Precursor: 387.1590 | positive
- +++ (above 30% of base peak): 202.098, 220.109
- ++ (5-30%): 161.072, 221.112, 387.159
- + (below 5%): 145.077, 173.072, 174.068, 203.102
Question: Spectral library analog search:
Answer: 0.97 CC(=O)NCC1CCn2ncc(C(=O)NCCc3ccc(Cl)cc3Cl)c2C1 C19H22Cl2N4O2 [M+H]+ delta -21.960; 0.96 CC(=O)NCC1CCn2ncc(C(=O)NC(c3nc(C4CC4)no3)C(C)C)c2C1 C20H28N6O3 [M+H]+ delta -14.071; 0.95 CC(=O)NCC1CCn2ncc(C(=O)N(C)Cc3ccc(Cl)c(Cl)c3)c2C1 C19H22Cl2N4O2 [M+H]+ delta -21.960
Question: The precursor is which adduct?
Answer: [M+H]+
Question: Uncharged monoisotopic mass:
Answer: 386.1510
Question: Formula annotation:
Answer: C20H23ClN4O2
Question: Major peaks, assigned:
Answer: 202.098 C11H12N3O+; 161.072 C9H9N2O+
Question: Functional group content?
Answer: amide, benzene ring, pyrazole, aryl chloride
Question: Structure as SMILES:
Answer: CC(=O)NCC1CCn2ncc(C(=O)NC3CC3c3ccc(Cl)cc3)c2C1
Question: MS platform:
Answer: Bruker timsTOF Pro 2
Question: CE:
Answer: 20/40/60 eV combined
Question: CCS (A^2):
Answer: 198.7
